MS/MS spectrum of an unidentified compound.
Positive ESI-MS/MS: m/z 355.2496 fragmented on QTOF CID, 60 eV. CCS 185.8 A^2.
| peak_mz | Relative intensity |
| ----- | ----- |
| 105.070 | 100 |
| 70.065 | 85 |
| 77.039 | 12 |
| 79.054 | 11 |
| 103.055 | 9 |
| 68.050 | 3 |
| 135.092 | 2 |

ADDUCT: [M+H]+
NEUTRAL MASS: 354.2420
PRECURSOR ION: C21H31N4O+
FRAGMENTS: 105.070 C8H9+, 77.039 C6H5+, 70.065 C4H8N+
FORMULA: C21H30N4O
RDBE: 9
GROUPS: urea; benzene ring; pyrrolidine; pyrazole
SMILES: Cc1ccccc1C(CC(C)C)NC(=O)N1CCCC1c1cnn(C)c1
NAME: N-[3-methyl-1-(2-methylphenyl)butyl]-2-(1-methyl-1H-pyrazol-4-yl)pyrrolidine-1-carboxamide
